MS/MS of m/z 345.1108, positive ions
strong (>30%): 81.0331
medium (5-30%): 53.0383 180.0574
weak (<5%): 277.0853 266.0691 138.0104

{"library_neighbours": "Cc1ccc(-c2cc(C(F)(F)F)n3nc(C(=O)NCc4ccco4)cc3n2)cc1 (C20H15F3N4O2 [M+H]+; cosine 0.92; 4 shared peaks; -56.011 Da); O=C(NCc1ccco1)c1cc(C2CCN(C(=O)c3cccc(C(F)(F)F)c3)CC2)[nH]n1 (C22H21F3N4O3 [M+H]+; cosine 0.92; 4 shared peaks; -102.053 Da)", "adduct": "[M+H]+", "formula": "C17H17ClN4O2", "fragments": "277.0853 C13H14ClN4O+, 81.0331 C5H5O+, 53.0383 C4H5+", "rdbe": "11", "groups": "amide; benzene ring; furan; aryl chloride", "smiles": "c1(-n2nnc(C(=O)NCc3ccco3)c2CCC)ccc(Cl)cc1", "instrument": "Orbitrap ID-X, MSn scans merged into one pseudo-MS2", "collision_energy": "merged NCE 15/20/40/60"}
